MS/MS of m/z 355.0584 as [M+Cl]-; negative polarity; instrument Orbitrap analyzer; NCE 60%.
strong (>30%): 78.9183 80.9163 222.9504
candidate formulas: C11H17ClN4O5 (+0.8 ppm), C15H11F3N4O (+1.6 ppm), C8H18ClFN4O6 (-2.8 ppm), C9H13FN6O6 (+2.9 ppm), C13H16F3N2O2P (-3.6 ppm); 39 CHNOPSFCl formulas within 5 ppm
formula: C15H11F3N4O
precursor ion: C15H11ClF3N4O-
